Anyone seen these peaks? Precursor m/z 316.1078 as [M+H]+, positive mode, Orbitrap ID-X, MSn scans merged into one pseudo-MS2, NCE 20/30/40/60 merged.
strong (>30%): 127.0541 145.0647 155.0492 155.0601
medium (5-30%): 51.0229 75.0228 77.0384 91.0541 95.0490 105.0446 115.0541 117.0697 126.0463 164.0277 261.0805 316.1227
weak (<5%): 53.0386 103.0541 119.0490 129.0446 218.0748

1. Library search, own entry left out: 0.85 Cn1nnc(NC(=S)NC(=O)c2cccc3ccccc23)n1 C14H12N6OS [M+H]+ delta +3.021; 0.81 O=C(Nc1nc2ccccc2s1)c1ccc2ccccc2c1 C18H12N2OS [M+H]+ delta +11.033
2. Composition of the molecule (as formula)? C19H13N3O2
3. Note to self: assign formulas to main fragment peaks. 155.0492 C11H7O+, 127.0541 C10H7+, 77.0384 C6H5+
4. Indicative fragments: 77.0384 = phenyl
5. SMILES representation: O=C(Nc1nnc(-c2ccccc2)o1)c1ccc2ccccc2c1
